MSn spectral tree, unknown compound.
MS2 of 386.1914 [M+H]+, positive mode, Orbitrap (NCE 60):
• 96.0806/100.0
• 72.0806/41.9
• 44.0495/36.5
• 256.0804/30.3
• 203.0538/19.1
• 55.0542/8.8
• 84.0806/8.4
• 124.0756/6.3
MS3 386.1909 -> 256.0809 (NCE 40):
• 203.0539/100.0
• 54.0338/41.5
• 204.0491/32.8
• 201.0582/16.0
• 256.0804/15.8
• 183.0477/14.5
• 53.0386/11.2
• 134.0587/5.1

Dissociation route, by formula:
C16H23F3N7O+ -(C6H14N2O)-> C10H9F3N5+
formula	C16H22F3N7O
smiles	CCCNC(=O)CN1CCC(Nc2cc(C(F)(F)F)nc3ncnn23)CC1
